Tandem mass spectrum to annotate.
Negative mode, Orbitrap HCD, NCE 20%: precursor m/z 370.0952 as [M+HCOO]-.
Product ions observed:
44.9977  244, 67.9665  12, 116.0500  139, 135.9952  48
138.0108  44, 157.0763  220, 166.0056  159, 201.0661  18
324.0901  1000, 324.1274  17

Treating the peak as [M+HCOO]- leaves a neutral of 370.0952 - 44.9982 = 325.0970 Da.
Accurate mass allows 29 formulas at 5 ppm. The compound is C18H16ClN3O (-3.7 ppm, 12 rings plus double bonds).
Key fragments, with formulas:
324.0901 C18H15ClN3O-, loss of formic acid from the adduct (CH2O2)
166.0056 C8H5ClNO-, loss of C11H12N2O2
157.0763 C10H9N2-, loss of C9H8ClNO3
138.0108 C7H5ClN-, loss of C12H12N2O3
116.0500 C8H6N-, loss of C11H11ClN2O3
Fragment-to-structure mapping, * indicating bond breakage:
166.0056 *C(=O)NCc1ccc(Cl)cc1
157.0763 *c1cc(C)nn1-c1ccccc1
138.0108 *NCc1ccc(Cl)cc1
On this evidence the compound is N-[(4-CHLOROPHENYL)METHYL]-3-METHYL-1-PHENYL-1H-PYRAZOLE-5-CARBOXAMIDE (C18H16ClN3O), SMILES Cc1cc(C(=O)NCc2ccc(Cl)cc2)n(-c2ccccc2)n1.
